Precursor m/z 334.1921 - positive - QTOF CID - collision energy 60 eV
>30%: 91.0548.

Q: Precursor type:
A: [M+H]+
Q: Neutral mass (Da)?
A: 333.1841
Q: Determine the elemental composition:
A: C21H23N3O
Q: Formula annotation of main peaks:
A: 91.0548 C7H7+
Q: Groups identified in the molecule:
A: amide; secondary amine; benzene ring; indole; piperazine
Q: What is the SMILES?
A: CC1CN(C(=O)c2cn(Cc3ccccc3)c3ccccc23)CCN1
Q: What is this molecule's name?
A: 1-benzyl-3-[(3R)-3-methylpiperazine-1-carbonyl]-1H-indole
